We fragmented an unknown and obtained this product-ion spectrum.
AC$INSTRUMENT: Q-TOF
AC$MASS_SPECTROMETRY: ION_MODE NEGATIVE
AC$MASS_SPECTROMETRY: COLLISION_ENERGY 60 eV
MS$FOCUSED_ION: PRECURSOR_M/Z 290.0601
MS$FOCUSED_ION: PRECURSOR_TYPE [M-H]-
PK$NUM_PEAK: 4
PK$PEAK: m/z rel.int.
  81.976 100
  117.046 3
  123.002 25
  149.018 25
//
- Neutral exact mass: 291.0678
- Which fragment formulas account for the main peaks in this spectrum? 149.018 C7H5N2S-
- What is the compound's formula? C13H13N3O3S
- Unsaturation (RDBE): 9
- Structural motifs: carboxylic acid; amide; pyridine; pyrrolidine
- Structure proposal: Cc1nsc2ncc(C(=O)N3CCC(C(=O)O)C3)cc12
